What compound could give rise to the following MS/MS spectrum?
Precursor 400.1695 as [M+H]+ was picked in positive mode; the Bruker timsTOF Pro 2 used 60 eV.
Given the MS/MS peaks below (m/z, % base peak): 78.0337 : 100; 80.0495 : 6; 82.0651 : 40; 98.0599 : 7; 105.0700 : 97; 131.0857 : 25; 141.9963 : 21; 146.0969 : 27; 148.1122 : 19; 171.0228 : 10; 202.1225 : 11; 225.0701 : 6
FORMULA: C21H25N3O3S
SMILES: S(=O)(=O)(c1cccnc1)N1CCC(C(=O)N2CCCc3ccccc3C2)CC1
NAME: 2-[1-(pyridine-3-sulfonyl)piperidine-4-carbonyl]-2,3,4,5-tetrahydro-1H-2-benzazepine
